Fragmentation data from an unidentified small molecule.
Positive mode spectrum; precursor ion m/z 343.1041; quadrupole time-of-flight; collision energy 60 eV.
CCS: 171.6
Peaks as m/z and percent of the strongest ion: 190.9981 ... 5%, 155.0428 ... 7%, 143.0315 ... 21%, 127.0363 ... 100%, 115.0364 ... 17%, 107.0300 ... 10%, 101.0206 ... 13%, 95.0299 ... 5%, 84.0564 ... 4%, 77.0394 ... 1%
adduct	[M+H]+
formula	C14H16F2N4O2S
smiles	Cc1cc(F)c(S(=O)(=O)N2CCCC2c2nncn2C)cc1F
